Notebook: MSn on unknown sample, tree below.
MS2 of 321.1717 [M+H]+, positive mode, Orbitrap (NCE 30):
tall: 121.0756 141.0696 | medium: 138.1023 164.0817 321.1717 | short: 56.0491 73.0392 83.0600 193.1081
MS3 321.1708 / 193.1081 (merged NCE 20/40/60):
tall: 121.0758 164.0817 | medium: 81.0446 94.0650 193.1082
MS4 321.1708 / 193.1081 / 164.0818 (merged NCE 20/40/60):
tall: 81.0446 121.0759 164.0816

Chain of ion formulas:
C19H21N4O+, minus C10H8 gives C9H13N4O+, minus CH3N gives C8H10N3O+
So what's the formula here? C19H20N4O. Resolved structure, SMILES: O=C(NCc1cccc2ccccc12)NC1CCn2nccc2C1.
